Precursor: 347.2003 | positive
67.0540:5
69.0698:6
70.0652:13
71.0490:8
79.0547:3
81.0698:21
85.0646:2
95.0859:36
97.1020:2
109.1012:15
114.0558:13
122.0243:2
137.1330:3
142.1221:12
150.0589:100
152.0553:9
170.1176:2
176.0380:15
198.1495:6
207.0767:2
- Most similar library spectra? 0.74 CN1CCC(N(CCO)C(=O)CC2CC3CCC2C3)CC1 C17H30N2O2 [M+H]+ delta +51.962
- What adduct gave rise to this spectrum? [M+H]+
- Exact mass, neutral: 346.1926
- Formula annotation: C16H30N2O4S
- Major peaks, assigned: 176.0380 C6H10NO3S+, 150.0589 C5H12NO2S+, 109.1012 C8H13+, 95.0859 C7H11+, 81.0698 C6H9+
- Present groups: sulfone, urea
- Candidate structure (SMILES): CCC(CC)C1CC(NC(=O)N2CCS(=O)(=O)CC2C)CCO1
- Which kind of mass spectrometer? Bruker timsTOF Pro 2
- Collision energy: 40 eV
- CCS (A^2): 180.7
